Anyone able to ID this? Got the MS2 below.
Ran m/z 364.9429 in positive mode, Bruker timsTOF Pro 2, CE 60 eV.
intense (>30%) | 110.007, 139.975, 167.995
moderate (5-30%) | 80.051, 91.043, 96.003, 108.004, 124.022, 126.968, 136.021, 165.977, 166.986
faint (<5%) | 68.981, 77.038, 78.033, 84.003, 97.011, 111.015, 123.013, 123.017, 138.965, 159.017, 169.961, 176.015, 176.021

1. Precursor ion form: [M+H]+
2. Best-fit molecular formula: C14H9BrN2OS2
3. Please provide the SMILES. O=C(Nc1ccccc1Br)c1cnc(-c2cccs2)s1
